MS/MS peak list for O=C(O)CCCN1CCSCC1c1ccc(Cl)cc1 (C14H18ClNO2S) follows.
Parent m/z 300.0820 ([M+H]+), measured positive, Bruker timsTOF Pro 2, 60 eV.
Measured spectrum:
134.0190	100	C8H6S+
98.0602	31	C5H8NO+
133.0113	22	C8H5S+
87.0441	21	C4H7O2+
70.0651	18	C4H8N+
125.0159	16	C7H6Cl+
69.0337	6	C4H5O+
103.0547	5	C8H7+
116.0708	5	C5H10NO2+
88.0215	4	C3H6NS+
68.0491	3	C4H6N+
76.0214	3	C2H6NS+
168.9880	3	C8H6ClS+
CCS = 163.2
